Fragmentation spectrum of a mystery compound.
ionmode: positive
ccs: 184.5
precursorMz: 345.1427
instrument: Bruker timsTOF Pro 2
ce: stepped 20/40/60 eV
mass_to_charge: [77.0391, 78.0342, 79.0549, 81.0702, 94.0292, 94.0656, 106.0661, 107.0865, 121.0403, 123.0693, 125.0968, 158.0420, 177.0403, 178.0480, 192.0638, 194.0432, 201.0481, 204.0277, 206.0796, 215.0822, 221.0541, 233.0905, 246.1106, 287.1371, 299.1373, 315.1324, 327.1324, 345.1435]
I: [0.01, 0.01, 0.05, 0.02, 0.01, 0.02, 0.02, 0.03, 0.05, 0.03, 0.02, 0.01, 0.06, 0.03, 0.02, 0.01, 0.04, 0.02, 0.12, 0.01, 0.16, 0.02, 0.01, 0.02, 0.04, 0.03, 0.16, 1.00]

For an [M+H]+ ion, the uncharged species has mass 345.1427 - 1.0073 = 344.1354 Da.
Filtering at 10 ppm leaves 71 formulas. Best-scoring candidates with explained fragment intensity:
C16H19F3N2O3 +1.9 ppm, 99%
C14H16N8O3 +2.6 ppm, 100%
C19H18F2N2O2 +5.2 ppm, 100%
No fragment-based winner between C16H19F3N2O3 and C14H16N8O3; C16H19F3N2O3 is assigned (+1.9 ppm, RDBE 7).
Which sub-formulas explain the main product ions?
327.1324 C16H18F3N2O2+, loss of water (H2O)
299.1373 C15H18F3N2O+, loss of CH2O2
221.0541 C8H8F3N2O2+, loss of C8H12O
178.0480 C7H7F3NO+, loss of C9H13NO2
177.0403 C7H6F3NO+, loss of C9H14NO2
Substructure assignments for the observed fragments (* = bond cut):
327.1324 *CCC(NC(=O)c1ccnc(OCC(F)(F)F)c1)C1(*)CCCC1
221.0541 *NC(=O)c1ccnc(OCC(F)(F)F)c1
178.0480 *c1ccnc(OCC(F)(F)F)c1
177.0403 *c1ccnc(OCC(F)(F)F)c1
Structure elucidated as C12(CCCC1)OCCC2NC(=O)c1ccnc(OCC(F)(F)F)c1; its formula is C16H19F3N2O3.
Chiral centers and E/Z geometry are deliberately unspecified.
